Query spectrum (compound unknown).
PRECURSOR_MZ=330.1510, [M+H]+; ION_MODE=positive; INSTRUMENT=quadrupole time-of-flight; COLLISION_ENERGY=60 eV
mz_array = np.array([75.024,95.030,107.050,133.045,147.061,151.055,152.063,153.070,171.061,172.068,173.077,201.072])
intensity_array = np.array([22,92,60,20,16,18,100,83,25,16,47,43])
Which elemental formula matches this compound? C19H20FNO3
What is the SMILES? O=C(NCc1ccc(Oc2ccc(F)cc2)cc1)C1CCOCC1
